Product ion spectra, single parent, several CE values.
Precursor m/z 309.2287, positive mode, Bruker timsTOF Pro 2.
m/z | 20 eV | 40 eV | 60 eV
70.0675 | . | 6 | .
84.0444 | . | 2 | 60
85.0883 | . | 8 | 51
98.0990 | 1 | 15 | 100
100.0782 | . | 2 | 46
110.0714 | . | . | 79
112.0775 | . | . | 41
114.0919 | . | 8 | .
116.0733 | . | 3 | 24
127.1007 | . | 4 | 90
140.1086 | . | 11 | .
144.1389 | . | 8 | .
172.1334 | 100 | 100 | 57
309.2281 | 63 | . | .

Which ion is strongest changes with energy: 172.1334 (C9H18NO2+) at the low end, 98.0990 (C6H12N+) at the high end.
What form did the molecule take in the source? [M+H]+. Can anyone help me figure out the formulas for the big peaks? 172.1334 C9H18NO2+, 140.1086 C8H14NO+, 116.0733 C5H10NO2+, 112.0775 C6H10NO+, 100.0782 C5H10NO+, 98.0990 C6H12N+, 84.0444 C4H6NO+. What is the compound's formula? C16H28N4O2. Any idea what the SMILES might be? COCC1CN(Cc2nnc(C3CCC3)n2C)CC(C)(C)O1.
